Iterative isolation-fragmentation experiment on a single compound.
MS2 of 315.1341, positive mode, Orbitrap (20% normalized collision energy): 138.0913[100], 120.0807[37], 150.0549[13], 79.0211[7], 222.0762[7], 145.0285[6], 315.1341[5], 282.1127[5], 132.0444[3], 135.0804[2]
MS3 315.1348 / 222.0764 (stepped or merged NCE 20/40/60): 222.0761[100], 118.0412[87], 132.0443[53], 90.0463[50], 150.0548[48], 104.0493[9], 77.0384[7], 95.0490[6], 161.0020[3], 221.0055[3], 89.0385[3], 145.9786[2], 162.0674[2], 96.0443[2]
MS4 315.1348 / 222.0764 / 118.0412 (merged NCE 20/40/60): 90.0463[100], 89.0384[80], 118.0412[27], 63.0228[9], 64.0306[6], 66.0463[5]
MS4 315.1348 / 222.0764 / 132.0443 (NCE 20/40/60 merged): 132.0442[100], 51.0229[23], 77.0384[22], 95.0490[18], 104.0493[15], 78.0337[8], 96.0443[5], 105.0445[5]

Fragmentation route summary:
C17H19N2O4+, minus C6H7N gives C11H12NO4+, minus C3H6NO3 gives C8H6O+
C17H19N2O4+, minus C6H7N gives C11H12NO4+, minus C3H6O3 gives C8H6NO+
What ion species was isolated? [M+H]+
Neutral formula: C17H18N2O4
Compound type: Phenylacetamides
2D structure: O=C(NO)c1ccc(CC(=O)N(CCO)c2ccccc2)cc1
Compound: HPOB
